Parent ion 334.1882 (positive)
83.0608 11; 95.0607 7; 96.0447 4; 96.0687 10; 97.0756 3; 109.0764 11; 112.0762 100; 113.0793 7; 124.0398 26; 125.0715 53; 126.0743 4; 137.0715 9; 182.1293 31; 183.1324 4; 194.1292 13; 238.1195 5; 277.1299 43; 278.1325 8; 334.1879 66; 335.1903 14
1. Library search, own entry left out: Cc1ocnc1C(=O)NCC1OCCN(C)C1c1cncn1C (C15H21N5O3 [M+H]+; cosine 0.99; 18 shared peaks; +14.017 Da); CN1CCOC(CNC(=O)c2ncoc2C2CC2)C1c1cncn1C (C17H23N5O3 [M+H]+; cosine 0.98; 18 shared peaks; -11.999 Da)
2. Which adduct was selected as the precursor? [M+H]+
3. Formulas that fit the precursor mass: C8H25ClFN9O2 (+1.6 ppm), C16H23N5O3 (+2.5 ppm), C10H24N9O2P (+5.6 ppm); 23 CHNOPSFCl formulas within 10 ppm
4. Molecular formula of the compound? C16H23N5O3
5. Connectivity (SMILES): CCc1ocnc1C(=O)NCC1OCCN(C)C1c1cncn1C
6. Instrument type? Bruker timsTOF Pro 2
7. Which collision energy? 20/40/60 eV combined
8. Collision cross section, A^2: 176.3
